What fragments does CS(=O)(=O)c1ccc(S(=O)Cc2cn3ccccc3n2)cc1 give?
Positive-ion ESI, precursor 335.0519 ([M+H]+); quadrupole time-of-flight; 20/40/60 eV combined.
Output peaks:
strong (>30%): 132.069 [C8H8N2+]
medium (5-30%): 131.061 [C8H7N2+]
weak (<5%): 79.043
CCS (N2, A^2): 169.1
